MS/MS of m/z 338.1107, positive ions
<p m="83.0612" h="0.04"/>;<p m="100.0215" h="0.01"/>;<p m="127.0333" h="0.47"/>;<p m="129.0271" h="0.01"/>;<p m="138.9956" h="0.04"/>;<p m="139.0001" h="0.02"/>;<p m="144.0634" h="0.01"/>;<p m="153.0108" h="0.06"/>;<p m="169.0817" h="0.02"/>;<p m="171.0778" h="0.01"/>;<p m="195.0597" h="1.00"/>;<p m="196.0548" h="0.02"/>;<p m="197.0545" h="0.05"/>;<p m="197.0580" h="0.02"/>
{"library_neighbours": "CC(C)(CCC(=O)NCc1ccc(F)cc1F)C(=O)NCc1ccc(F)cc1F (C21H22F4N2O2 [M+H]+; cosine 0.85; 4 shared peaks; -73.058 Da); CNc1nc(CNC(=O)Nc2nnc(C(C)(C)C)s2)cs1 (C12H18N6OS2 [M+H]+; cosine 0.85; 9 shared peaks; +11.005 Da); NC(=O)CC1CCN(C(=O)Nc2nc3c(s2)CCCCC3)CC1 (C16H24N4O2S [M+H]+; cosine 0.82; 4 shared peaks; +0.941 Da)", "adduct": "[M+H]+", "formula": "C14H19N5OS2", "smiles": "CNc1nc(CNC(=O)Nc2nc3c(s2)CC(C)CC3)cs1", "instrument": "Bruker timsTOF Pro 2", "collision_energy": "40 eV", "ccs": "183.1"}
